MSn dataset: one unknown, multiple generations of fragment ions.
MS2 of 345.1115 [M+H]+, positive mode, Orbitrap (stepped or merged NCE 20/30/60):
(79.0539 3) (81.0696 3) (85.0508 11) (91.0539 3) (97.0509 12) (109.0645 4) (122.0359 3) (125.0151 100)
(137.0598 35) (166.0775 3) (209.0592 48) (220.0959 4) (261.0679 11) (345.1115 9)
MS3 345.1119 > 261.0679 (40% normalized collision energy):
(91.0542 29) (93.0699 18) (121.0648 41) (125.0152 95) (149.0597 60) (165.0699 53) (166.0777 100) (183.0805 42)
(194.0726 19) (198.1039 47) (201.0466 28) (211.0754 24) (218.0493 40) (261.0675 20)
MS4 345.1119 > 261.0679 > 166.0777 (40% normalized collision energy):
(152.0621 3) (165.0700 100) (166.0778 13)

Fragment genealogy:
C17H18ClN4O2+ -(C2H4N4)-> C15H14ClO2+ -(C2H4ClO2)-> C13H10+
Q: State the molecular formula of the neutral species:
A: C17H17ClN4O2
Q: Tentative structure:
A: COc1cccc(CNc2ncn[nH]2)c1OCc1ccc(Cl)cc1
